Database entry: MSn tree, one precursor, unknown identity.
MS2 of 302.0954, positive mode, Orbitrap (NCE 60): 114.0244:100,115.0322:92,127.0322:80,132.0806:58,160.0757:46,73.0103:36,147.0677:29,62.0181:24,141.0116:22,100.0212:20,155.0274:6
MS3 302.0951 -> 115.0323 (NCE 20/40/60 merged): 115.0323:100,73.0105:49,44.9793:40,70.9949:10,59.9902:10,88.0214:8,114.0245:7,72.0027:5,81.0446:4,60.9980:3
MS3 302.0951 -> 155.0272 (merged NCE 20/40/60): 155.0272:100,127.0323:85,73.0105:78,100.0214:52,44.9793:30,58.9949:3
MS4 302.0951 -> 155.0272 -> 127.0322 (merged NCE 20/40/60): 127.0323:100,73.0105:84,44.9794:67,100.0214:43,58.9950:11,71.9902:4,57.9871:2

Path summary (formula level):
C15H16N3O2S+ -(C11H9NO2)-> C4H7N2S+
C15H16N3O2S+ -(C9H9NO)-> C6H7N2OS+ -(CO)-> C5H7N2S+
Adduct	[M+H]+
Formula	C15H15N3O2S
Smiles	Cc1cnc(NC(=O)COc2cccc3c2ccn3C)s1
